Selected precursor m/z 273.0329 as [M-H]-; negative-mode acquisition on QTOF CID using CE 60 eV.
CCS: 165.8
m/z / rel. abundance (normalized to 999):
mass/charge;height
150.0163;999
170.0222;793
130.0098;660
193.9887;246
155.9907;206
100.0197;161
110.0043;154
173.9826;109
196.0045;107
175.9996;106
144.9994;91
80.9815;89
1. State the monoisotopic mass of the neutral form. 274.0388
2. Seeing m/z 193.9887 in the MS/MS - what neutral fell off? C2H6FNO
3. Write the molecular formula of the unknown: C11H9F3N2OS
4. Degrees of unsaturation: 7
5. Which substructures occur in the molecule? amide; nitrile; thioether; benzene ring; trifluoromethyl
6. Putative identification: 2-{[4-cyano-3-(trifluoromethyl)phenyl]sulfanyl}-N-methylacetamide
7. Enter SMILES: CNC(=O)CSc1ccc(C#N)c(C(F)(F)F)c1
